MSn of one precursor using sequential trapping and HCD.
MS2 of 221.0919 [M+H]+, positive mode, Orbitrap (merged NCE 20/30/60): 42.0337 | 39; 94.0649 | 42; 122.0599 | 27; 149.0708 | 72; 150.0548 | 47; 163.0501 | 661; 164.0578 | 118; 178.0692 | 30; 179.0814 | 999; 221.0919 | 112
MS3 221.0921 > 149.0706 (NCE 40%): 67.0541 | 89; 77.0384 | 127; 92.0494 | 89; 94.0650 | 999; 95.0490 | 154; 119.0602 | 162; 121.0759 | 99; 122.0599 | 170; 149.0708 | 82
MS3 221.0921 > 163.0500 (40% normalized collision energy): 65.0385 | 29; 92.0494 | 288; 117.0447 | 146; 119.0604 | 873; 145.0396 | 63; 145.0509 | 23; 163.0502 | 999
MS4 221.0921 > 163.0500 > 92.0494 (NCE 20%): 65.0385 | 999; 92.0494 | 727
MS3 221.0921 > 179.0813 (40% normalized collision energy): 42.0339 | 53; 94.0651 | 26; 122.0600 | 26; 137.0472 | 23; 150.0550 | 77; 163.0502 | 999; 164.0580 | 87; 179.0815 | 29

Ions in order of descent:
C11H13N2O3+ -(C3H4O2)-> C8H9N2O+
C11H13N2O3+ -(C3H6O)-> C8H7N2O2+ -(C2HNO2)-> C6H6N+
C11H13N2O3+ -(C2H2O)-> C9H11N2O2+
{"formula": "C11H12N2O3", "smiles": "CN1CCC(=O)Nc2cc(C(=O)O)ccc21", "name": "1-methyl-4-oxo-2,3,4,5-tetrahydro-1H-1,5-benzodiazepine-7-carboxylic acid"}
